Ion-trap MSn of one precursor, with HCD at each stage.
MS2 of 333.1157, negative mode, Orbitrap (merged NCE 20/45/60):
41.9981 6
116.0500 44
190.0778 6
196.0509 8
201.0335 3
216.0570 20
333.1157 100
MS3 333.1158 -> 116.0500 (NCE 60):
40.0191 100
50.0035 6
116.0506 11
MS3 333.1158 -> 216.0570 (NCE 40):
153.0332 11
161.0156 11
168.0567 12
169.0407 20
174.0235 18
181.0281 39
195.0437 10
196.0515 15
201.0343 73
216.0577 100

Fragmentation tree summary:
C19H14FN4O- -(C11H8FN3O)-> C8H6N-
In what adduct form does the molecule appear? [M-H]-
Neutral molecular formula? C19H15FN4O
Connectivity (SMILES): Cc1c(C#N)cccc1C(=O)Nc1ccc(-n2ccnc2C)c(F)c1
